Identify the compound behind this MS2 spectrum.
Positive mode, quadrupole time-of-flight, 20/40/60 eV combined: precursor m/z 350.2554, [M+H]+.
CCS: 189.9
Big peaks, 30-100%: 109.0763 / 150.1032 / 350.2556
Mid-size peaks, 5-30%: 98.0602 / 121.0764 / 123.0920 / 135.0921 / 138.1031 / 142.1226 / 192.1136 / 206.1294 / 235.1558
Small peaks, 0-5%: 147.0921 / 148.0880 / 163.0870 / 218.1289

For [M+H]+ the neutral molecule weighs 350.2554 - 1.0073 = 349.2481.
The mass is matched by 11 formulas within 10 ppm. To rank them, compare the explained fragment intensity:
C18H31N5O2 +1.0 ppm, 96%
C16H30F3N5 +8.0 ppm, 34%
C13H29F2N9 -9.4 ppm, 34%
C18H39NOS2 +2.3 ppm, 11%
Assigned: C18H31N5O2; ppm error +1.0; rings + double bonds 6.
With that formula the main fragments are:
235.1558 C12H19N4O+, loss of C6H13NO
150.1032 C8H12N3+, loss of C10H20N2O2
138.1031 C7H12N3+, loss of C11H20N2O2
109.0763 C6H9N2+, loss of C12H23N3O2
98.0602 C5H8NO+, loss of C13H24N4O
The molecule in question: (3R,4S)-4-(1,5-dimethyl-1H-pyrazol-4-yl)-N-[2-(2,2-dimethylmorpholin-4-yl)ethyl]pyrrolidine-3-carboxamide (C18H31N5O2), SMILES C1(C(=O)NCCN2CCOC(C)(C)C2)CNCC1c1cnn(C)c1C.
